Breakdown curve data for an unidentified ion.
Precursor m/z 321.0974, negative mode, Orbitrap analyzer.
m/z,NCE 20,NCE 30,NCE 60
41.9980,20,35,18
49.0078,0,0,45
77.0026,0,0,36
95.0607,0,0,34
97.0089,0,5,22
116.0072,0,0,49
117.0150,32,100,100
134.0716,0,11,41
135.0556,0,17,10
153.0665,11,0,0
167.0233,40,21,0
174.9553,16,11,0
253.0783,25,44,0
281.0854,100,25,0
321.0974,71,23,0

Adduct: [M-H]-
Formula: C12H14F4N4O2
Smiles: Cc1cc(C)n(CC(=O)N2N=C(C(F)F)CC2(O)C(F)F)n1
